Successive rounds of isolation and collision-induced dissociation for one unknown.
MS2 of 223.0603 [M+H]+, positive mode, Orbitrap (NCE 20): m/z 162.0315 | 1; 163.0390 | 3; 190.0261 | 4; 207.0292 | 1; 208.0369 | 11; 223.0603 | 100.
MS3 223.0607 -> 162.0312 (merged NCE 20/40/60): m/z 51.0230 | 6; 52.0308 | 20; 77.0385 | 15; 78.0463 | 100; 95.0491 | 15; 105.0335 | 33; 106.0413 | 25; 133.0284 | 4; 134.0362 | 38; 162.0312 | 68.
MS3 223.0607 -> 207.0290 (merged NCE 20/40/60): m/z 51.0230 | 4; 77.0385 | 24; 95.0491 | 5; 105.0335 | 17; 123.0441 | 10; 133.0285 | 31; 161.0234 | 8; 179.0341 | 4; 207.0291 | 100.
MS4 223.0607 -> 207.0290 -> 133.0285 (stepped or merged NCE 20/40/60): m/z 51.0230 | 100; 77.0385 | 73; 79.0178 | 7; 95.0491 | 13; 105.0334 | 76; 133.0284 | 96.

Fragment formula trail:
C11H11O5+ -(C2H5O2)-> C9H6O3+
C11H11O5+ -(CH4)-> C10H7O5+ -(C2H2O3)-> C8H5O2+
- what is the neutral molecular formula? C11H10O5
- 2D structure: COc1cc2ccc(=O)oc2c(OC)c1O
- Molecule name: Isofraxidin
